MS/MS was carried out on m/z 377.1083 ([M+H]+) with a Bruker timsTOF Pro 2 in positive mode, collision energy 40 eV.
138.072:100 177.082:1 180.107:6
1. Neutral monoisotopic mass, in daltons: 376.1005
2. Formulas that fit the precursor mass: C17H17FN4O3S (+1.3 ppm), C15H19F6O2P (-4.4 ppm), C14H19Cl2FN6O (+7.7 ppm), C20H19F2O3P (-7.9 ppm); 143 CHNOPSFCl formulas within 10 ppm
3. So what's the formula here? C17H17FN4O3S
4. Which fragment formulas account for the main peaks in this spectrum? 138.072 C8H9FN+
5. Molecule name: 1-(2-fluorophenyl)-4-({3-methyl-[1,2]oxazolo[5,4-b]pyridin-5-yl}sulfonyl)piperazine
6. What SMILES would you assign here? c1ccc(N2CCN(S(=O)(=O)c3cnc4onc(C)c4c3)CC2)c(F)c1
